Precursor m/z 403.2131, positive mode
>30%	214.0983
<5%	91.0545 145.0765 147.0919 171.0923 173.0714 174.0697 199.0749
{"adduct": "[M+H]+", "formula": "C24H26N4O2", "precursor_ion": "C24H27N4O2+", "fragments": "214.0983 C12H12N3O+, 91.0545 C7H7+", "smiles": "Cc1ccc(-n2nc(C)cc2NC(=O)C(=O)NC(c2ccccc2)C2CCC2)cc1", "instrument": "Bruker timsTOF Pro 2", "collision_energy": "40 eV", "ccs": "211.8"}
